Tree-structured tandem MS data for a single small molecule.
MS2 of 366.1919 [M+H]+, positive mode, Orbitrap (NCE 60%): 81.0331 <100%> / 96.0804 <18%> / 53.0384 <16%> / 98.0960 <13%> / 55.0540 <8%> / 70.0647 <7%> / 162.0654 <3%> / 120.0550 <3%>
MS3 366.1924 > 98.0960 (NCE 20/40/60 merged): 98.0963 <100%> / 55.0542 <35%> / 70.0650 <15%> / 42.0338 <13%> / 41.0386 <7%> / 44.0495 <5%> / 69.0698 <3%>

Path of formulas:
C20H24N5O2+ -(C14H12N4O2)-> C6H12N+
1. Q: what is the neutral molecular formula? C20H23N5O2
2. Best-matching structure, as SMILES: CN1CCC(N(Cc2ccco2)C(=O)c2cccc(-n3cccn3)n2)CC1
3. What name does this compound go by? N-[(furan-2-yl)methyl]-N-(1-methylpiperidin-4-yl)-6-(1H-pyrazol-1-yl)pyridine-2-carboxamide
